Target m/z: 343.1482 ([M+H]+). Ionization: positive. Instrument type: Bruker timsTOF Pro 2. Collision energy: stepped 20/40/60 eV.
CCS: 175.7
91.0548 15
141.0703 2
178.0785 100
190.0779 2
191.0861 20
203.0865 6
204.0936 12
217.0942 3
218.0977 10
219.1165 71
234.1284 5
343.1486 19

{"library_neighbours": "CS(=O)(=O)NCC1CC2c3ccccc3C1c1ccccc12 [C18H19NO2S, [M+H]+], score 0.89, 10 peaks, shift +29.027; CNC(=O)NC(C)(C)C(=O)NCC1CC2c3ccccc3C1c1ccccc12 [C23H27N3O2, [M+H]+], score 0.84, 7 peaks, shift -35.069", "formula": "C19H22N2O2S", "fragments": "219.1165 C17H15+, 191.0861 C15H11+, 178.0785 C14H10+", "name": "dimethyl[({tetracyclo[6.6.2.0^{2,7}.0^{9,14}]hexadeca-2,4,6,9,11,13-hexaen-15-yl}methyl)sulfamoyl]amine", "smiles": "CN(C)S(=O)(=O)NCC1CC2c3ccccc3C1c1ccccc12"}
